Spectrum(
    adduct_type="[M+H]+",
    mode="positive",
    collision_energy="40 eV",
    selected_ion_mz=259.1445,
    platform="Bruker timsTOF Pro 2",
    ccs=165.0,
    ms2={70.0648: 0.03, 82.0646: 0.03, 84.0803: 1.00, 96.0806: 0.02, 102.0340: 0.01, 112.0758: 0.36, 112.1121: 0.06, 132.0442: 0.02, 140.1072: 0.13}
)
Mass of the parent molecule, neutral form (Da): 258.1368. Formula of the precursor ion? C15H19N2O2+. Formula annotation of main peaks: 140.1072 C8H14NO+; 112.1121 C7H14N+; 112.0758 C6H10NO+; 84.0803 C5H10N+; 70.0648 C4H8N+. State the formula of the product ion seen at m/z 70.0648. C4H8N+. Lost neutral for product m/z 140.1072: C7H5NO. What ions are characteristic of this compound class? 84.0803 = tetrahydropyridinium (piperidine type). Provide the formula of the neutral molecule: C15H18N2O2. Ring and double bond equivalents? 8. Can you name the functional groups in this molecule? lactam, nitrile, benzene ring. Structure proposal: c1ccc(C#N)cc1OCCCN1CCCCC1=O.
